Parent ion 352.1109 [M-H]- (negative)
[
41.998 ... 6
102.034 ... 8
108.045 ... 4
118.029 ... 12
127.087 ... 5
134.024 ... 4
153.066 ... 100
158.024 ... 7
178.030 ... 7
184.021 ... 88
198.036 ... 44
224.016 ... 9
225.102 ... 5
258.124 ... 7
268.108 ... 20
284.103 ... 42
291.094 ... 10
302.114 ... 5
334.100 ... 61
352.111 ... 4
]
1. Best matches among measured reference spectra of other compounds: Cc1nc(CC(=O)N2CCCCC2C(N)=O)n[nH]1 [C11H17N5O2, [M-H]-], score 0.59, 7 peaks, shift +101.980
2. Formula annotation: C16H17F2N3O4
3. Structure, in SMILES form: NC(=O)C1(NC(=O)CN2C(=O)C(F)(F)Oc3ccccc32)CCCC1
4. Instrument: Orbitrap ID-X
5. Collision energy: 30% (normalized)
